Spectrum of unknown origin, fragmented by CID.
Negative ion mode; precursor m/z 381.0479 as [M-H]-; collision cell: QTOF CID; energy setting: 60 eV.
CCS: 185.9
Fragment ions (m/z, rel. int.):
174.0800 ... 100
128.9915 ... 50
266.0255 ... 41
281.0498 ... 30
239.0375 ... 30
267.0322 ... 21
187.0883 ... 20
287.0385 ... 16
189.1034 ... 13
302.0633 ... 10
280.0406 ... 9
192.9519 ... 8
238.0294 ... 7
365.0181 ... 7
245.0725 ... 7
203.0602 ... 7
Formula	C17H16ClFN2O3S
Groups	lactam, aniline nitrogen, sulfonamide, benzene ring, aryl fluoride, aryl chloride
Smiles	CC1CC(=O)N(C)c2ccc(NS(=O)(=O)c3cccc(Cl)c3F)cc21
